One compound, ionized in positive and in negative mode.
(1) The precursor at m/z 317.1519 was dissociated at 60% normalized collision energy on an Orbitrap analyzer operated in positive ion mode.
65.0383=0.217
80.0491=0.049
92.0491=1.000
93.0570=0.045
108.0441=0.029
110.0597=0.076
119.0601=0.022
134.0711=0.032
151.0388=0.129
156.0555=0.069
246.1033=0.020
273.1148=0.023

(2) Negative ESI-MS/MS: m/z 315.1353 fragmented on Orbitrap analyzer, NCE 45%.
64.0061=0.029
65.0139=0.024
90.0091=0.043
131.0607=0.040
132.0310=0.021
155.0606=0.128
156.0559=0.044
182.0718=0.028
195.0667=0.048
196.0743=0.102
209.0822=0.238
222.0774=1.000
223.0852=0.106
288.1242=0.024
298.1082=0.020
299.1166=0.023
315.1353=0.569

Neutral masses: 316.1446 from 317.1519 as [M+H]+; 316.1426 from 315.1353 as [M-H]-.
Question: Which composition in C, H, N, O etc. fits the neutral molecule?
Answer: C18H16N6
Question: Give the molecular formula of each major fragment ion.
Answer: from the [M-H]- precursor, 223.0852 C12H9N5-, 222.0774 C12H8N5-, 209.0822 C12H9N4-, 196.0743 C11H8N4-, 195.0667 C11H7N4-
Question: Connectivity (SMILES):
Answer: Cc1cccc(-n2ncc3c(NCc4cccnc4)ncnc32)c1
